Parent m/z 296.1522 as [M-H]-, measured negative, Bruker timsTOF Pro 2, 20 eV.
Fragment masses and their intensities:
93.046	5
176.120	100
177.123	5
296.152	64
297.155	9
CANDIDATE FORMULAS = C16H19N5O (+1.7 ppm), C13H20FN5O2 (-2.1 ppm), C16H27NS2 (+3.3 ppm), C11H19F4N5 (+6.1 ppm), C9H24N5O4P (+9.7 ppm); 20 CHNOPSFCl formulas within 10 ppm
FORMULA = C16H19N5O
FRAGMENTS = 176.120 C10H14N3-; 93.046 C5H5N2-
SMILES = O=C(Nc1ccncc1)N1CCC(Nc2cccnc2)CC1
